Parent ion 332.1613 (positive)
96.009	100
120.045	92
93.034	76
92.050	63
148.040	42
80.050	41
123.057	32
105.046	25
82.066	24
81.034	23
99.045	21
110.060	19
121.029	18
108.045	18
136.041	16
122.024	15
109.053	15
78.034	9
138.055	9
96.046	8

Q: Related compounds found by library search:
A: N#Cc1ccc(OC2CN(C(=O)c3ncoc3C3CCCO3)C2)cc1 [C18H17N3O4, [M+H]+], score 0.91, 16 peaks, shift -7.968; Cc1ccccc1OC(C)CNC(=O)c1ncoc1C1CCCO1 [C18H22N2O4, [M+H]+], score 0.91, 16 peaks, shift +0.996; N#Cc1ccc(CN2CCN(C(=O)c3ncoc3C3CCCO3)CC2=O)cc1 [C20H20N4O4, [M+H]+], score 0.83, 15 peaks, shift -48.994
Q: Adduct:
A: [M+H]+
Q: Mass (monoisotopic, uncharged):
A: 331.1532
Q: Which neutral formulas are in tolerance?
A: C17H21N3O4 (+2.5 ppm), C12H27FNO6P (-6.0 ppm), C10H26N3O7P (+9.6 ppm); 44 CHNOPSFCl formulas within 10 ppm
Q: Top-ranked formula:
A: C17H21N3O4
Q: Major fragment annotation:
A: 148.040 C8H6NO2+; 120.045 C7H6NO+; 96.009 C4H2NO2+; 93.034 C6H5O+; 92.050 C6H6N+
Q: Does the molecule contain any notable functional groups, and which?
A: amide; pyridine
Q: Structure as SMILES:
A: CC(C)Oc1cc(CNC(=O)c2ncoc2C2CCCO2)ccn1
Q: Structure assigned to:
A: 5-(oxolan-2-yl)-N-{[2-(propan-2-yloxy)pyridin-4-yl]methyl}-1,3-oxazole-4-carboxamide
Q: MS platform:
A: Bruker timsTOF Pro 2
Q: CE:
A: 60 eV
Q: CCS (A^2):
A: 180.7
